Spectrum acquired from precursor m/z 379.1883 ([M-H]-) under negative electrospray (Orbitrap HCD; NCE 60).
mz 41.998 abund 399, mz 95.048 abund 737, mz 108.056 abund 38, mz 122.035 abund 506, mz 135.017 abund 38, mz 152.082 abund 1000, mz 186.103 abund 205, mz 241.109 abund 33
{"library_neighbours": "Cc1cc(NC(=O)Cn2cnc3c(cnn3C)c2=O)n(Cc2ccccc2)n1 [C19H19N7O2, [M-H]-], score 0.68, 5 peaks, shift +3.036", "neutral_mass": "380.1961", "formula": "C20H24N6O2", "precursor_ion": "C20H23N6O2-", "smiles": "Cc1cc(NC(=O)Cn2nc3n(c2=O)CCCCC3)n(Cc2ccccc2)n1"}
